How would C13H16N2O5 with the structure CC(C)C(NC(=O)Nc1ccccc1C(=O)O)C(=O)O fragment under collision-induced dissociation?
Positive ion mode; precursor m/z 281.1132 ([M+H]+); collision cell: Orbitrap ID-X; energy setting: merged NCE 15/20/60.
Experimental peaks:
big peaks [above 30% of base peak]: 120.044, 138.054
mid-size peaks [5-30%]: 55.054, 65.038, 72.080, 92.049, 118.086, 146.023
